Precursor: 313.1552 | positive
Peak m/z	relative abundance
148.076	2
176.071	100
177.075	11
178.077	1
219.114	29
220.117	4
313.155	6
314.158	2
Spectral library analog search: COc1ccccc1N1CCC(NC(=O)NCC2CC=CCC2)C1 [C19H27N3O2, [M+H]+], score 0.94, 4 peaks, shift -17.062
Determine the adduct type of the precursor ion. [M+H]+
Formula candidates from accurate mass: C18H20N2O3 (+1.7 ppm), C16H25O4P (-3.6 ppm), C15H24ClF3O (+3.7 ppm), C13H21ClN6O (+4.4 ppm), C12H25ClN2O5 (+8.7 ppm); 37 CHNOPSFCl formulas within 10 ppm
Molecular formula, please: C18H20N2O3
Exercise: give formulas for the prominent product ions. 219.114 C12H15N2O2+, 176.071 C10H10NO2+
From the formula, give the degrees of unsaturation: 10
Elucidated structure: CCC(=O)Nc1cccc(C(=O)NCCOc2ccccc2)c1
Can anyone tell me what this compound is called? N-(2-phenoxyethyl)-3-propanamidobenzamide
MS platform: Bruker timsTOF Pro 2
Which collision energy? 20 eV
Collision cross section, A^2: 182.5
